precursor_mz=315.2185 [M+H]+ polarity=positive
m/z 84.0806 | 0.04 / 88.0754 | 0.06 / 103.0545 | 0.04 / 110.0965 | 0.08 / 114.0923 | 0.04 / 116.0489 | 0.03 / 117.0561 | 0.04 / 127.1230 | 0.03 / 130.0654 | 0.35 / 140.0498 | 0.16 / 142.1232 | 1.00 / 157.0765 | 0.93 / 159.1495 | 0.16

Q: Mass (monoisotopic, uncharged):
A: 314.2107
Q: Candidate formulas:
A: C18H26N4O (+1.8 ppm), C16H31N2O2P (-3.5 ppm), C12H28F2N4O3 (-5.5 ppm), C17H30O5 (+6.0 ppm), C15H30N4OS (-8.9 ppm); 13 CHNOPSFCl formulas within 10 ppm
Q: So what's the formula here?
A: C18H26N4O
Q: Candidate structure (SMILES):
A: COCCN1CCC(NCc2c[nH]nc2-c2ccccc2)CC1
Q: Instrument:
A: Bruker timsTOF Pro 2
Q: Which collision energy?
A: 40 eV
Q: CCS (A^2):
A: 171.1
